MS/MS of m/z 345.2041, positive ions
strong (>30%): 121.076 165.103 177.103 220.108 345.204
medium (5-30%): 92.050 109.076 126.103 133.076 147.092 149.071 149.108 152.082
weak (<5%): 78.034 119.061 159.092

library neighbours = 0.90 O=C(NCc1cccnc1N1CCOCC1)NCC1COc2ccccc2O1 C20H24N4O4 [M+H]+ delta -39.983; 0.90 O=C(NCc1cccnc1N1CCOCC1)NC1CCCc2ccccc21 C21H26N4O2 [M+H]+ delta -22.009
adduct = [M+H]+
candidate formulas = C19H27F3O2 (+1.5 ppm), C17H24N6O2 (+2.2 ppm), C14H30F2N2O3S (+6.7 ppm), C14H28N6O2S (-7.6 ppm), C19H33ClOS (+8.0 ppm); 38 CHNOPSFCl formulas within 10 ppm
formula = C17H24N6O2
fragments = 220.108 C11H14N3O2+, 177.103 C10H13N2O+, 165.103 C9H13N2O+, 121.076 C7H9N2+, 92.050 C6H6N+
smiles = Cn1cc(CCNC(=O)NCc2cccnc2N2CCOCC2)cn1
instrument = Bruker timsTOF Pro 2
collision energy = 20/40/60 eV combined
ccs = 175.6
